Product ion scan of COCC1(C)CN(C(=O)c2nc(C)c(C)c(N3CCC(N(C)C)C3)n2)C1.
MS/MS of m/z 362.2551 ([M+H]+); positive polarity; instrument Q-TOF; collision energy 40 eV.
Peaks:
317.1982 100 C17H25N4O2+
362.2558 46 C19H32N5O2+
289.1667 43 C15H21N4O2+
277.1672 35 C14H21N4O2+
291.1822 34 C15H23N4O2+
174.1038 32 C10H12N3+
203.0939 24 C10H11N4O+
334.2248 19 C17H28N5O2+
204.1378 16
174.0673 13 C9H8N3O+
231.1250 9 C12H15N4O+
134.0729 8 C7H8N3+
Ion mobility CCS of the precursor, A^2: 192.3
